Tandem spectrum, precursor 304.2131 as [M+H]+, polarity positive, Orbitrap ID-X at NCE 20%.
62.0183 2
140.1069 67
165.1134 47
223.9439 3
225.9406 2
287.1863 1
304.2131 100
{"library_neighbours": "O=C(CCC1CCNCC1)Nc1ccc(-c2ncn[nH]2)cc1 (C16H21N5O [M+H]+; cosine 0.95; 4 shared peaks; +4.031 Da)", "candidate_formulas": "C16H25N5O (-0.3 ppm), C16H33NS2 (+1.3 ppm), C11H25F4N5 (+4.0 ppm), C13H26FN5O2 (-4.1 ppm), C15H29NO5 (+4.1 ppm)", "formula": "C16H25N5O", "fragments": "165.1134 C8H13N4+; 140.1069 C8H14NO+", "rdbe": "7", "smiles": "O=C(CCC1CCNCC1)N1CCN(c2cnccn2)CC1"}
